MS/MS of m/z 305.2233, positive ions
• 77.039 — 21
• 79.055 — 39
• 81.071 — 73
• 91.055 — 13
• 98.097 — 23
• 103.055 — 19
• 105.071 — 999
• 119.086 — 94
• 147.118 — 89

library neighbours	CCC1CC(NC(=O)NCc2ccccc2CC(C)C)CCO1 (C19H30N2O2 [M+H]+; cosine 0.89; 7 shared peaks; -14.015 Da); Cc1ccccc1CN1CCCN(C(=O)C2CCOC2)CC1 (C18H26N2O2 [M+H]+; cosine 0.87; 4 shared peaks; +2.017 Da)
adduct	[M+H]+
candidate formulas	C16H33O3P (-2.3 ppm), C17H33ClO2 (-2.9 ppm), C18H28N2O2 (+3.1 ppm), C13H26F2N6 (-8.8 ppm); 9 CHNOPSFCl formulas within 10 ppm
formula	C18H28N2O2
rdbe	6
smiles	Cc1cccc(C(C)(C)CNC(=O)NC2CCC(O)CC2)c1
instrument	Bruker timsTOF Pro 2
collision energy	40 eV
